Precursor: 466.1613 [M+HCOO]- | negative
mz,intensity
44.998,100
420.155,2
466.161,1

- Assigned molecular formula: C18H24ClN7O3
- Precursor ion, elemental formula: C19H25ClN7O5-
- In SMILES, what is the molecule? CCOC(=O)CCNC(=O)N1CCN(Cc2nnnn2-c2ccc(Cl)cc2)CC1
- MS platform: Orbitrap ID-X
- Collision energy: 15% (normalized)
